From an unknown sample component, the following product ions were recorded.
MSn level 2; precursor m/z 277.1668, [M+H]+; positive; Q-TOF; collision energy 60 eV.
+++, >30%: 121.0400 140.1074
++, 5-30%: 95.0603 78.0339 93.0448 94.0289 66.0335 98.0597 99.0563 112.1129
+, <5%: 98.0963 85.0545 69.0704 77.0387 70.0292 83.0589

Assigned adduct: [M+H]+. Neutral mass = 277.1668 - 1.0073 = 276.1595 Da.
Even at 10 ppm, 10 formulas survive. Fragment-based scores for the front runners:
C14H20N4O2 +3.3 ppm, 99%
C9H21ClN8 +6.3 ppm, 85%
C9H18F2N8 -9.9 ppm, 50%
m/z 99.0563 fits C14H20N4O2 (as C4H7N2O+) and rules out C9H21ClN8.
Top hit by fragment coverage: C14H20N4O2 [+3.3 ppm, RDBE 7]
Product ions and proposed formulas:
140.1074 C8H14NO+, loss of C6H7N3O
121.0400 C6H5N2O+, loss of C8H16N2O
95.0603 C5H7N2+, loss of C9H14N2O2
93.0448 C5H5N2+, loss of C9H16N2O2
78.0339 C5H4N+, loss of C9H17N3O2
Suggested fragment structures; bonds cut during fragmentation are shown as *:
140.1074 *CCN1CCCCCC1=O
121.0400 *C(=O)Nc1cccnc1
95.0603 *Nc1cccnc1
93.0448 *Nc1cccnc1
Verdict: C(=O)(NCCN1CCCCCC1=O)Nc1cccnc1 (formula C14H20N4O2).
